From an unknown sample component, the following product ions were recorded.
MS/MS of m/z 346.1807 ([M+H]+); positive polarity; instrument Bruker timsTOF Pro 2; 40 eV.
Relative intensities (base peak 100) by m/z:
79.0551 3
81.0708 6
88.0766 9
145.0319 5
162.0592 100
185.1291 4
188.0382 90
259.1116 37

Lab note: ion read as [M+H]+, so M = 346.1807 - 1.0073 = 345.1734 Da.
Formula: C15H27N3O4S, +3.5 ppm, RDBE 4 (one of 46 candidates at 10 ppm).
Fragment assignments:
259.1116 C11H19N2O3S+, loss of morpholine (C4H9NO)
188.0382 C7H10NO3S+, loss of C8H18N2O
162.0592 C6H12NO2S+, loss of C9H16N2O2
88.0766 C4H10NO+, loss of C11H18N2O3S
81.0708 C6H9+, loss of C9H19N3O4S
Match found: C15H27N3O4S / O=S1(=O)CCC2CN(C(=O)NCC(C)(C)N3CCOCC3)CC21
